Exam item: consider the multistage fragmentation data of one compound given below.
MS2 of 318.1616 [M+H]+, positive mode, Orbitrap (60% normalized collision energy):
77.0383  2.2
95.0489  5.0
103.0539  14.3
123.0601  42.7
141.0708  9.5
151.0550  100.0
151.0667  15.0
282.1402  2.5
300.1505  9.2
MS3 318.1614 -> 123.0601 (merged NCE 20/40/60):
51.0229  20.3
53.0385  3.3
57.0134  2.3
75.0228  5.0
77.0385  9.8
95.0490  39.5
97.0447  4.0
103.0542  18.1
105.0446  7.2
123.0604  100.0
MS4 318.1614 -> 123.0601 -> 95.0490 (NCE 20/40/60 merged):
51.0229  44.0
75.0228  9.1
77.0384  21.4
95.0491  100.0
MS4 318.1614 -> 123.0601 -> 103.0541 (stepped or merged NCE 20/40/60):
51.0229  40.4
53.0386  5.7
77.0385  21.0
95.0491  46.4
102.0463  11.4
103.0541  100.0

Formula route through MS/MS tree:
C17H21FN3O2+ -(C9H13N3O2)-> C8H8F+ -(FH)-> C8H7+
Q: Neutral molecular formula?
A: C17H20FN3O2
Q: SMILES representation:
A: n1[nH]c(C2CCOCC2)cc1NC(=O)c1cc(C)c(F)c(C)c1
